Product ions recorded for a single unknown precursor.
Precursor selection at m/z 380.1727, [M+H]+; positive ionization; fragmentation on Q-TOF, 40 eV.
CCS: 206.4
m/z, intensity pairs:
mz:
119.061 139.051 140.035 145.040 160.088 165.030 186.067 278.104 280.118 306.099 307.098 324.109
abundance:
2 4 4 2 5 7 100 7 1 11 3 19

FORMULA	C20H21N5O3
SMILES	n1(-c2ccccn2)ncc(C(=O)Nc2cncc(C(=O)OC(C)(C)C)c2)c1C
